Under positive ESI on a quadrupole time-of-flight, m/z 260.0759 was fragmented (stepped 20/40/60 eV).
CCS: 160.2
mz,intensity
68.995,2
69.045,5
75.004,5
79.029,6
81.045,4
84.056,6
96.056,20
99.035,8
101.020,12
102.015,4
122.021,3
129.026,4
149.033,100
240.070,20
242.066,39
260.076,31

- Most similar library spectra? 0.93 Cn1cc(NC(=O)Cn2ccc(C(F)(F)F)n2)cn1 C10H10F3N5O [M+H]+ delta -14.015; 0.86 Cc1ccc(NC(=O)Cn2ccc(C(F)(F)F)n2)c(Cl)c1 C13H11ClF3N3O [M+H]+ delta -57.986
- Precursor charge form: [M+H]+
- Possible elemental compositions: C11H12ClF2N3 (-0.6 ppm), C9H8F3N5O (+2.0 ppm), C10H13NO7 (-2.2 ppm), C11H14FNO3S (+3.0 ppm), C9H11F2N5S (-6.6 ppm); 23 CHNOPSFCl formulas within 10 ppm
- Best-fit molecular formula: C9H8F3N5O
- Fragmentation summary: 242.066 C9H7F3N5+; 240.070 C9H8F2N5O+; 149.033 C5H4F3N2+; 99.035 C4H4FN2+; 96.056 C4H6N3+
- Which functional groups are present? amide; pyrazole; trifluoromethyl
- Predicted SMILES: O=C(Cn1ccc(C(F)(F)F)n1)Nc1cn[nH]c1
